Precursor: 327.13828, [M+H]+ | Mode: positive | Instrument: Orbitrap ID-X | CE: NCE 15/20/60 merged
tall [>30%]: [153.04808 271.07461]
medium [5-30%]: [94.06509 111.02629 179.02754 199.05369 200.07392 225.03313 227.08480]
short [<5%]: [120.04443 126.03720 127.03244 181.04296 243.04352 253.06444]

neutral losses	C4H8 (butene) to 271.07461; C5H8O2 (a Boc group, as isobutene + CO2) to 227.08480
formula	C15H22N2O4S
smiles	C1c2sc(NC(=O)OC(C)(C)C)nc2CCC1C(=O)OCC
